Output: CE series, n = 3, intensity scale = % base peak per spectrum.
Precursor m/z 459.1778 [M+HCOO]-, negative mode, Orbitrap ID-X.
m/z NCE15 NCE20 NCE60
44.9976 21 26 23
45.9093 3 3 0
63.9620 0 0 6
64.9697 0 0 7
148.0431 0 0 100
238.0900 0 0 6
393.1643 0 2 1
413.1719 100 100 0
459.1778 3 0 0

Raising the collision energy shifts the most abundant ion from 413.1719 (C20H27F2N2O3S-) to 148.0431 (C5H10NO2S-).
Fragment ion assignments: 413.1719 C20H27F2N2O3S-; 148.0431 C5H10NO2S-
Determine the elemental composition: C20H28F2N2O3S
Connectivity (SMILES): Cc1ccc(S(=O)(=O)N2CCCCC2)cc1C(=O)NCC1CCC(F)(F)CC1
